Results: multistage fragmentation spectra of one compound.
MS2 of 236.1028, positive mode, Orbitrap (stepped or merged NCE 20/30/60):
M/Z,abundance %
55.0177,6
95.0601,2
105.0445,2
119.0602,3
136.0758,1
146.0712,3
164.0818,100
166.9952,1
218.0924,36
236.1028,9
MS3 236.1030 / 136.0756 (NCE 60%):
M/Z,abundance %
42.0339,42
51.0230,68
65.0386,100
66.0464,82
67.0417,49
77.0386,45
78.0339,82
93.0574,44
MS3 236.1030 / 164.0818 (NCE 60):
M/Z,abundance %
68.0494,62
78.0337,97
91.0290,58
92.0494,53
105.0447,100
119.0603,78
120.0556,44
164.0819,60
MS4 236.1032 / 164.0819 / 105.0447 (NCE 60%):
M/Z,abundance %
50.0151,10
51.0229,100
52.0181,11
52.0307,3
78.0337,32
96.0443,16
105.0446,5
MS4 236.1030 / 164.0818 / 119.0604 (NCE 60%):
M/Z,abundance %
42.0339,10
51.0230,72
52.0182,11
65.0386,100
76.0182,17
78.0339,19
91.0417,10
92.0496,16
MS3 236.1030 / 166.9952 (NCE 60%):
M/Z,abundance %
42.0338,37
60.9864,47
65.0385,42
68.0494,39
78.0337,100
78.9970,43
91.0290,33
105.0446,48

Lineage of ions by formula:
C11H14N3O3+, minus C3H4O2 gives C8H10N3O+, minus C2H5NO gives C6H5N2+
C11H14N3O3+, minus C3H4O2 gives C8H10N3O+, minus CH3NO gives C7H7N2+
- Adduct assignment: [M+H]+
- Proposed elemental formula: C11H13N3O3
- Compound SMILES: Cc1cc(=O)n(CCC(=O)O)c2nn(C)cc12
